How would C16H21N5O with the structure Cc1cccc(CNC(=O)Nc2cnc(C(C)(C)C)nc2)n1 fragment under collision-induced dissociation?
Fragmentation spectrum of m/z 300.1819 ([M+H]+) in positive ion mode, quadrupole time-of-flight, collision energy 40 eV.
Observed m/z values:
77.039, 6 C6H5+
79.054, 11
106.066, 100 C7H8N+
123.092, 36 C7H11N2+
149.072, 5 C8H9N2O+
163.076, 5 C8H9N3O+
178.098, 29 C9H12N3O+
